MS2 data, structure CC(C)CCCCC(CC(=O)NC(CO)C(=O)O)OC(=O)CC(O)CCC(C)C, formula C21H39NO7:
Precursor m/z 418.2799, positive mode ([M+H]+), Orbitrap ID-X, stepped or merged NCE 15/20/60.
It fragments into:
[418.2812;4 276.1812;30 258.1702;100 244.1548;5 240.1598;6 153.1274;4 135.1168;4 107.0853;5 106.0497;60 97.0646;4 93.0697;5 88.0391;13 83.0853;5 69.0696;21 60.0442;48 55.0541;7]
